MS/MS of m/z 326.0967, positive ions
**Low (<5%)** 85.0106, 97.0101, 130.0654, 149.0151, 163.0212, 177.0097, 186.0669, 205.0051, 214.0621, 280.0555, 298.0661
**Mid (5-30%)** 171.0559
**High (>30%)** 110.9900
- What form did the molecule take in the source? [M+H]+
- Formulas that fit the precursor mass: C8H15F4N3O6 (-0.8 ppm), C17H15N3O2S (+2.8 ppm), C7H19ClF2N5O3P (+3.7 ppm), C16H17ClFNO3 (+4.1 ppm), C9H11F4N7O2 (-5.0 ppm); 36 CHNOPSFCl formulas within 5 ppm
- Assigned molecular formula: C17H15N3O2S
- MS2 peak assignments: 214.0621 C11H8N3O2+; 171.0559 C10H7N2O+; 110.9900 C5H3OS+
- Which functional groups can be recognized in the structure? amide, benzene ring, thiophene
- Assigned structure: N(C(=O)c1cccs1)c1cccc(-c2ccc(OCC)nn2)c1
- Instrument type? Orbitrap ID-X
- Energy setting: NCE 60
